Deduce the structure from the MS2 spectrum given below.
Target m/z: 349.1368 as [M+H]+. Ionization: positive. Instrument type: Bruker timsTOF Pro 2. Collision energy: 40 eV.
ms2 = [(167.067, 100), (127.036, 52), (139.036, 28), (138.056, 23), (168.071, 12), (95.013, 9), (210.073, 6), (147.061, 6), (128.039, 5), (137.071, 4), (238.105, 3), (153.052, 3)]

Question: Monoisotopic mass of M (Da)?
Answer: 348.1285
Question: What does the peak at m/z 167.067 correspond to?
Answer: C10H9F2+
Question: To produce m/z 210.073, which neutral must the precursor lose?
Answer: C7H9NO2
Question: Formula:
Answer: C18H18F2N2O3
Question: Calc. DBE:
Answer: 10
Question: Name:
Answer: N-(2-{[1-(2,4-difluorophenyl)cyclobutyl]formamido}ethyl)furan-2-carboxamide
Question: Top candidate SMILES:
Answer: O=C(NCCNC(=O)C1(c2ccc(F)cc2F)CCC1)c1ccco1
